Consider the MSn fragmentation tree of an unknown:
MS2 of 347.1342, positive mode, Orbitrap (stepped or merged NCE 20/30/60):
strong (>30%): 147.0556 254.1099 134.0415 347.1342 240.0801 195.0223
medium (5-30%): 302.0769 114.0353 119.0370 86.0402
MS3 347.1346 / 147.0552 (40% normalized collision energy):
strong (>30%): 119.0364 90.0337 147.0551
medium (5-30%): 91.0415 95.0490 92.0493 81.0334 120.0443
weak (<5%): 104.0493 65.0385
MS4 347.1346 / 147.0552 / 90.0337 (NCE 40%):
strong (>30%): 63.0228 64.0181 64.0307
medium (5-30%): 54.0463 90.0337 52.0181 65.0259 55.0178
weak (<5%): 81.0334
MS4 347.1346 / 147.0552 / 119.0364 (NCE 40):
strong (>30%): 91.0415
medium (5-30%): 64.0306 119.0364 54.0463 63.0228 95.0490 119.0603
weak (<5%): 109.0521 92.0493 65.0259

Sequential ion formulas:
C14H21F2N4O2S+, minus C6H14F2N2OS gives C8H7N2O+, minus C2H3NO gives C6H4N+
C14H21F2N4O2S+, minus C6H14F2N2OS gives C8H7N2O+, minus CH2N gives C7H5NO+
Which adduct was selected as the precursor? [M+H]+. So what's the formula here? C14H20F2N4O2S. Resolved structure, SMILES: CN=S(=O)(c1ccc(NC(=O)N2CCC(F)(F)C2)cc1)N(C)C.
